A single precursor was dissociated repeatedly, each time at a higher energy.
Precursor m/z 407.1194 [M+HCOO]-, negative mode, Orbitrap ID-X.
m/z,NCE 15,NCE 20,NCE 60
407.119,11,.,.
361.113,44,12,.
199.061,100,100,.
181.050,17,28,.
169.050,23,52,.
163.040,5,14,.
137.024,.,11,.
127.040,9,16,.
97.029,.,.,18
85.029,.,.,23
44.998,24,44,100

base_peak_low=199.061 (C9H11O5-); base_peak_high=44.998 (CHO2-)
{"fragments": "361.113 C15H21O10-, 199.061 C9H11O5-, 181.050 C9H9O4-, 169.050 C8H9O4-, 163.040 C9H7O3-, 137.024 C7H5O3-, 127.040 C6H7O3-, 97.029 C5H5O2-", "formula": "C15H22O10", "class": "Organic oxygen compounds > Organooxygen compounds > Carbohydrates and carbohydrate conjugates", "np_class": "Terpenoids > Monoterpenoids", "name": "Catalpol", "smiles": "C1(O)C(CO)OC(OC2OC=CC3C(O)C4OC4(CO)C23)C(O)C1O", "reported_from": "Rehmannia glutinosa, Argylia radiata and 126 more"}
